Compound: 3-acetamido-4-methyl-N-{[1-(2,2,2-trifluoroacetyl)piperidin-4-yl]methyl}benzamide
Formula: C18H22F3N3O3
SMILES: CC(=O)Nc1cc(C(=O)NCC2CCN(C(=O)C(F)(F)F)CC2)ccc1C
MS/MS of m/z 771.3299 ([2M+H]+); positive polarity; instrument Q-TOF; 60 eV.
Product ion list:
134.0603 6
148.0759 3
176.0711 100
344.1586 3
